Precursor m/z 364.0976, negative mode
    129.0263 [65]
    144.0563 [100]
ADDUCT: [M+Cl]-
CANDIDATE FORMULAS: C11H17ClFN9 (+0.8 ppm), C19H15N5O (+1.6 ppm), C12H25Cl2N3O3 (+2.7 ppm), C11H25ClN3O4P (+3.3 ppm), C9H21F2N7S2 (+4.3 ppm); 24 CHNOPSFCl formulas within 5 ppm
FORMULA: C19H15N5O
SMILES: O=C(NCc1ccnc(-n2ccnc2)c1)c1cncc2ccccc12
INSTRUMENT: Orbitrap ID-X
COLLISION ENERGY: NCE 60%
